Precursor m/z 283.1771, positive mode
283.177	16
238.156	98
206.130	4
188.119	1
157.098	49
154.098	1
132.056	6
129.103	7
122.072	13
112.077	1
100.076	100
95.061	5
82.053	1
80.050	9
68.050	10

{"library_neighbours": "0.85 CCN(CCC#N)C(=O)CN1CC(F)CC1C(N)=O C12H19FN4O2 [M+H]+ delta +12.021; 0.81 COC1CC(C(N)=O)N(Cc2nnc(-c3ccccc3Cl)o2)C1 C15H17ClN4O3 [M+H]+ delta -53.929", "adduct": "[M+H]+", "formula": "C13H22N4O3", "fragments": "238.156 C12H20N3O2+; 157.098 C7H13N2O2+; 122.072 C6H8N3+; 100.076 C5H10NO+; 68.050 C4H6N+", "groups": "amide, methoxy, tertiary amine, pyrrolidine", "smiles": "COC1CC(C(N)=O)N(Cc2noc(C(C)(C)C)n2)C1", "instrument": "Bruker timsTOF Pro 2", "collision_energy": "stepped 20/40/60 eV"}
